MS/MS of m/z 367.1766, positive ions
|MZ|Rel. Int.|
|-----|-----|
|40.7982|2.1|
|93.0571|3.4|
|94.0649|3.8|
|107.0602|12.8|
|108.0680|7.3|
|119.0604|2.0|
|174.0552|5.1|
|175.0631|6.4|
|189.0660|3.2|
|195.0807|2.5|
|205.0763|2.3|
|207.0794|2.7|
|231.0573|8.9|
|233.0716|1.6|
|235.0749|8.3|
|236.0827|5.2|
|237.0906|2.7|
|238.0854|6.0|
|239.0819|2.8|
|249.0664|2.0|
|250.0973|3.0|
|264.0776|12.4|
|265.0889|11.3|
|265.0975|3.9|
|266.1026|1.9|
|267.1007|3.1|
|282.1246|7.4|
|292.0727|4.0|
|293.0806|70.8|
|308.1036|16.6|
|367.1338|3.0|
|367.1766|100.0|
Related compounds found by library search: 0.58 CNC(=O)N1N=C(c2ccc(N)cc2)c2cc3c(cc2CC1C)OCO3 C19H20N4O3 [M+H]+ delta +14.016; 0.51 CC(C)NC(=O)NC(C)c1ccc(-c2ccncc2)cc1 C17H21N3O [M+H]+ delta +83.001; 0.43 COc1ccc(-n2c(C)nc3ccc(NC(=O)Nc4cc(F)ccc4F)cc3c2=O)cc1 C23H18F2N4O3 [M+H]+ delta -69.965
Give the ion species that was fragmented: [M+H]+
Composition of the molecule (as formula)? C20H22N4O3
Assign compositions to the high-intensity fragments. 308.1036 C17H14N3O3+; 282.1246 C16H16N3O2+; 264.0776 C15H10N3O2+; 238.0854 C15H12NO2+; 235.0749 C16H11O2+; 175.0631 C10H9NO2+; 108.0680 C6H8N2+; 107.0602 C6H7N2+
Calc. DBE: 12
Which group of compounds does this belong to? Diazanaphthalenes / Benzodiazines
Annotated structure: CCCNC(=O)N1N=C(c2ccc(N)cc2)c2cc3c(cc2C1C)OCO3
Instrument: Orbitrap ID-X
Collision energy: NCE 15/20/45/60 merged
